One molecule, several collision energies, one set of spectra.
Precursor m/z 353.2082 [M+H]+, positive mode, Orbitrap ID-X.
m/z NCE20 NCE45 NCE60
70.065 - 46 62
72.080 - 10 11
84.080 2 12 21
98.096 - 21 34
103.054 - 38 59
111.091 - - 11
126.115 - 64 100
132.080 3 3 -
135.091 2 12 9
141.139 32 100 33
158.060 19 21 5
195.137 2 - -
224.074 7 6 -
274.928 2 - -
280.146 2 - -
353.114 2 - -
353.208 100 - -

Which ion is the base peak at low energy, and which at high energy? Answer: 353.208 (C19H25N6O+) and 126.115 (C7H14N2+), respectively.
Fragments	141.139 C8H17N2+, 126.115 C7H14N2+, 111.091 C6H11N2+, 98.096 C6H12N+, 84.080 C5H10N+, 72.080 C4H10N+, 70.065 C4H8N+
Formula	C19H24N6O
Smiles	CCN1CCN(Cc2nc3c(cnn3-c3ccccc3)c(=O)[nH]2)CC1C
